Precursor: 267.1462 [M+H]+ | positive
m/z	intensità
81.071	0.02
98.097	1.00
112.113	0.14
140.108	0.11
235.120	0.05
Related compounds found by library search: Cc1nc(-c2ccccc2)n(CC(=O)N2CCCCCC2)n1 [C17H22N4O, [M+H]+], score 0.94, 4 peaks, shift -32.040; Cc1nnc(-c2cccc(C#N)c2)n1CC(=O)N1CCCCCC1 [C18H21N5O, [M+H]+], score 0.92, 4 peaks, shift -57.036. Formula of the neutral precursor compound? C12H18N4O3. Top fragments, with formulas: 235.120 C11H15N4O2+; 140.108 C8H14NO+; 112.113 C7H14N+; 98.097 C6H12N+. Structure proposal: COC(=O)c1ncn(CC(=O)N2CCCCCC2)n1. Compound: methyl 1-[2-(azepan-1-yl)-2-oxoethyl]-1H-1,2,4-triazole-3-carboxylate. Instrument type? Bruker timsTOF Pro 2. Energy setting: 40 eV.
